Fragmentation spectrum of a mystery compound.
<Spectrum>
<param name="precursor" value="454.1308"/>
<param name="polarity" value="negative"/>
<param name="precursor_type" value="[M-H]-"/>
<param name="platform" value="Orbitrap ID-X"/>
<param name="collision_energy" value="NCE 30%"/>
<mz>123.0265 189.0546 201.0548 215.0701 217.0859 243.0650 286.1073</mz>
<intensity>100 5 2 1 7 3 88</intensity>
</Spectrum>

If [M-H]- is correct, the neutral compound is 454.1308 + 1.0073 = 455.1381 Da.
Mass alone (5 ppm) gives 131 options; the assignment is C24H25NO6S, error -4.8 ppm, RDBE 13.
Proposed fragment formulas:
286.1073 C16H16NO4-, loss of C8H8O2S
217.0859 C13H13O3-, loss of C11H11NO3S
189.0546 C11H9O3-, loss of C13H15NO3S
123.0265 C7H7S-, loss of C17H17NO6
Answer: EiM07-29140; C24H25NO6S; Cc1c(CCC(=O)NC(CSCc2ccccc2)C(=O)O)c(=O)oc2c(C)c(O)ccc12
Superclass/class: Organic acids and derivatives / Carboxylic acids and derivatives
